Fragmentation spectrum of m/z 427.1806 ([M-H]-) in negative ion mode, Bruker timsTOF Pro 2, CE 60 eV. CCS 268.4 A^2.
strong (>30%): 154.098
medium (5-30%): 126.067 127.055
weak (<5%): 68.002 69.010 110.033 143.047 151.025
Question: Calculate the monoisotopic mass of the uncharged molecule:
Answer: 428.1882
Question: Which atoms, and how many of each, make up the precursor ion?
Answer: C22H27N4O3S-
Question: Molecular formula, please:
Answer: C22H28N4O3S
Question: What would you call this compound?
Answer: N-(1-{5-[(diethylamino)methyl]-1,2,4-oxadiazol-3-yl}cyclopentyl)naphthalene-1-sulfonamide
Question: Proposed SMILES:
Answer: CCN(CC)Cc1nc(C2(NS(=O)(=O)c3cccc4ccccc34)CCCC2)no1
